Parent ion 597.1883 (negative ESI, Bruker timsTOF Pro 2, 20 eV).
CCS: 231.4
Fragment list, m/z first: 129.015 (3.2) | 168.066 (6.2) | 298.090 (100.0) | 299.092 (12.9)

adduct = [2M-H]-
neutral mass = 299.0969
formula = C14H15F2NO4
precursor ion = C28H29F4N2O8-
smiles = O=C(CCCOc1ccc(F)cc1F)NC1(C(=O)O)CC1
